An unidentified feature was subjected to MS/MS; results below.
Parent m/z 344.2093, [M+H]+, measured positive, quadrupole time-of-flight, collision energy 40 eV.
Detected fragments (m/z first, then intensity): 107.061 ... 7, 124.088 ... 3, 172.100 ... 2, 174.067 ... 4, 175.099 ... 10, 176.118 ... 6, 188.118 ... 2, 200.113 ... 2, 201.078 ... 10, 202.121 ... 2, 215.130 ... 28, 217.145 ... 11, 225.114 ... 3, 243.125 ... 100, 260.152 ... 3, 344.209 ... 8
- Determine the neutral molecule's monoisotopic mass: 343.2008
- Composition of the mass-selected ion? C18H26N5O2+
- Propose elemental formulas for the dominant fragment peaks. 243.125 C13H15N4O+; 217.145 C12H17N4+; 215.130 C12H15N4+
- Formula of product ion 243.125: C13H15N4O+
- Loss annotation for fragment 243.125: C5H11NO
- Candidate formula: C18H25N5O2
- How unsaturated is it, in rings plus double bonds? 9
- Can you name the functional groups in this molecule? amide; pyrazole; pyrimidine
- Which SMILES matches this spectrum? Cc1cc(C)nc(-n2cc(C(=O)NC3CCCOC3)c(C(C)C)n2)n1
